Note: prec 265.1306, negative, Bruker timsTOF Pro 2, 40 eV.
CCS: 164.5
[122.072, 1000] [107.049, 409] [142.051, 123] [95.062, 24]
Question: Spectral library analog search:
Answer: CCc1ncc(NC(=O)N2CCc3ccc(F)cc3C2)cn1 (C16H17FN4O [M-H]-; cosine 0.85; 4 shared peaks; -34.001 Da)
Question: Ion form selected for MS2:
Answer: [M-H]-
Question: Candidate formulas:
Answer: C12H18N4O3 (-0.1 ppm), C10H20F2N4S (+0.8 ppm), C10H23N2O4P (-6.3 ppm), C11H23ClN2O3 (-6.9 ppm), C10H15FN8 (-9.4 ppm); 11 CHNOPSFCl formulas within 10 ppm
Question: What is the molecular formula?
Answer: C12H18N4O3
Question: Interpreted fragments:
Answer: 142.051 C6H8NO3-, 122.072 C6H8N3-
Question: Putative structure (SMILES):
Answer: CCc1ncc(NC(=O)NC2(CO)CCOC2)cn1
